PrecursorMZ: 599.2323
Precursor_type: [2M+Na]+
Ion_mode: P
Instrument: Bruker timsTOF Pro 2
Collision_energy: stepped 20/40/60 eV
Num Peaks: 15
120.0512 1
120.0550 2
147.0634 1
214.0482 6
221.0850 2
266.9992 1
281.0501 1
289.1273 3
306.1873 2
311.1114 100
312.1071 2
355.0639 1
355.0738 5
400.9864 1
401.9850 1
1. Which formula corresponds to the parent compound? C14H16N4O3
2. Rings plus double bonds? 9
3. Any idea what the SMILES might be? CCC(=O)Nc1ccc(O)c(C(=O)Nc2ccn(C)n2)c1
